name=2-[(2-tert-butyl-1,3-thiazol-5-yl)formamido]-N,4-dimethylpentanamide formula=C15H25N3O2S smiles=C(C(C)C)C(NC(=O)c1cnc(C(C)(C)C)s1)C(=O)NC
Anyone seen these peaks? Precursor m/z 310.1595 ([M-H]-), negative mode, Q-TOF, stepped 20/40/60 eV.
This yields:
abundant (>30%):
169.0981
less abundant (5-30%):
112.0273 140.0536 310.1584
CCS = 194.2
